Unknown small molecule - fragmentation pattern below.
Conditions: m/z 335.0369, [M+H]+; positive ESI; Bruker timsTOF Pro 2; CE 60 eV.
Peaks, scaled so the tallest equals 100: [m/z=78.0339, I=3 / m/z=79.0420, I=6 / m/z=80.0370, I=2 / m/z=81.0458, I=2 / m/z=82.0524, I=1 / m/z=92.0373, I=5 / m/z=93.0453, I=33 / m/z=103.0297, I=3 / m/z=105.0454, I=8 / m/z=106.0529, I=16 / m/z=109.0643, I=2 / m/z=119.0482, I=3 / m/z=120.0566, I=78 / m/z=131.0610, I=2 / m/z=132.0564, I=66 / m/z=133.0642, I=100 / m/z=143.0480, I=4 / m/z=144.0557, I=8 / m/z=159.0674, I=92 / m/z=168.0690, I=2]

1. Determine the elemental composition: C14H11ClN4O2S
2. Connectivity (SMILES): c1ccnc(-n2cccn2)c1NS(=O)(=O)c1ccccc1Cl
